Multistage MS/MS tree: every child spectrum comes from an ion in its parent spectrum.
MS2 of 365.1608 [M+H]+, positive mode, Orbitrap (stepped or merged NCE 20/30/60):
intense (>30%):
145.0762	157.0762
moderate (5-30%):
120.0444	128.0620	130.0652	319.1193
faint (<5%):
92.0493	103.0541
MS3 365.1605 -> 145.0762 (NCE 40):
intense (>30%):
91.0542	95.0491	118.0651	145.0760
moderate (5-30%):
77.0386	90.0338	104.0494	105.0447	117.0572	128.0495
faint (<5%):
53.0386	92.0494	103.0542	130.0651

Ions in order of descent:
C20H21N4O3+ -(C11H12N2O3)-> C9H9N2+
FORMULA: C20H20N4O3
SMILES: CCOC(=O)c1ccc(NC(=O)NCc2ccc(-n3cccn3)cc2)cc1
